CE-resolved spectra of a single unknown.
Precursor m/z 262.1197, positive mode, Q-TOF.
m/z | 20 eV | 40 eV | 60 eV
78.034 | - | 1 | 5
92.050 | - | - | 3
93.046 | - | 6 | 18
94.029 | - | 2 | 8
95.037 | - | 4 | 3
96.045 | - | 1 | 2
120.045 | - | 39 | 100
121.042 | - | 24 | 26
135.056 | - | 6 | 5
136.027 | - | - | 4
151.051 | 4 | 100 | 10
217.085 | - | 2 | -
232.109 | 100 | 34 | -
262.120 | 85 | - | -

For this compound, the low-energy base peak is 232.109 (C12H14N3O2+) and the high-energy base peak is 120.045 (C7H6NO+).
ADDUCT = [M+H]+
FRAGMENTS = 232.109 C12H14N3O2+; 151.051 C7H7N2O2+; 121.042 C6H5N2O+; 120.045 C7H6NO+; 93.046 C5H5N2+
FORMULA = C13H15N3O3
SMILES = CCC1(c2nc(-c3ccncc3OC)no2)COC1
